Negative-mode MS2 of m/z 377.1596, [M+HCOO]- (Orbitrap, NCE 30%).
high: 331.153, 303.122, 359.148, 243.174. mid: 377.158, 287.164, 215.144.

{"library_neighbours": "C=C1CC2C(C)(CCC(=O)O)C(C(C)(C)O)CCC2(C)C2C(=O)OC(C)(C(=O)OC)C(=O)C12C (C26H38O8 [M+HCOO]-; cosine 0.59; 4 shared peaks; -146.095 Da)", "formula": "C19H24O5", "fragments": "331.153 C19H23O5-; 303.122 C17H19O5-; 287.164 C18H23O3-; 243.174 C17H23O-; 215.144 C15H19O-", "neutral_losses": "CH2O2 (formic acid from the adduct) to 331.153", "rdbe": "8", "class": "Diterpenoids", "np_class": "Terpenoids; Diterpenoids", "name": "Gibberellin A61", "smiles": "CC12CCC(O)C3(OC1=O)C2C(C(=O)O)C12CC(=C)C(CCC13)C2", "main_family": "Rosaceae"}
